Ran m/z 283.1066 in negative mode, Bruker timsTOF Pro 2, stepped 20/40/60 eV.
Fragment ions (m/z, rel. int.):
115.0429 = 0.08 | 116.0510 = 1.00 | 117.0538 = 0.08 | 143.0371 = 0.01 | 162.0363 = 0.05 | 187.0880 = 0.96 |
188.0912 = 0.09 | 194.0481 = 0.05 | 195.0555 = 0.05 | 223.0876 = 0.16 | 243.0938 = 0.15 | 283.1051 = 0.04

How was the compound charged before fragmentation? [M-H]-
Monoisotopic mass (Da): 284.1136
Give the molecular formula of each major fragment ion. 223.0876 C14H11N2O-; 187.0880 C11H11N2O-; 116.0510 C8H6N-
What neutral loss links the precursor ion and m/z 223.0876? F3H3
Molecular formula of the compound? C14H15F3N2O
Which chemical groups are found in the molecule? amide; benzene ring; indole; trifluoromethyl
Please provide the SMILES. CCN(CCC(F)(F)F)C(=O)c1cc2ccccc2[nH]1
